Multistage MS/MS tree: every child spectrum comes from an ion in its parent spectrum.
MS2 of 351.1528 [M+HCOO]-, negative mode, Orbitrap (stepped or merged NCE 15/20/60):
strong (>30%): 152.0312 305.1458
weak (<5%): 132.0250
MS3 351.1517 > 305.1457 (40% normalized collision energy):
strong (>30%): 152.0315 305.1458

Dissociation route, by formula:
C18H21F2N2O3- -(CH2O2)-> C17H19F2N2O-
Q: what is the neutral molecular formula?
C17H20F2N2O
Which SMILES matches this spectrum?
CC1(C)CCC(NC(=O)c2cc3c(F)cc(F)cc3[nH]2)CC1
